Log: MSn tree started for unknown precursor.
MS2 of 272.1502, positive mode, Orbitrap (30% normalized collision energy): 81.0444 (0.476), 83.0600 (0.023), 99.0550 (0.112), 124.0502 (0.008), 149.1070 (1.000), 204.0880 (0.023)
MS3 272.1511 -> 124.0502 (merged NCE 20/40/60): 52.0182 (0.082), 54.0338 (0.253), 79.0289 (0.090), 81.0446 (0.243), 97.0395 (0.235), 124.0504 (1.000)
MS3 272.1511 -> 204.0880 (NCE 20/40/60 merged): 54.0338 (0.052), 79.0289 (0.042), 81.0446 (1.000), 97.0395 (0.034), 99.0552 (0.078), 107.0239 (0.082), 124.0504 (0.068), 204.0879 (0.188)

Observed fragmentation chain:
C14H18N5O+ -(C9H12N2)-> C5H6N3O+
C14H18N5O+ -(C5H8)-> C9H10N5O+
Ion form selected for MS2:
[M+H]+
Formula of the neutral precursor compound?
C14H17N5O
Resolved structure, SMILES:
c1ncc(C(=O)NCc2ccn(C3CCCC3)n2)cn1
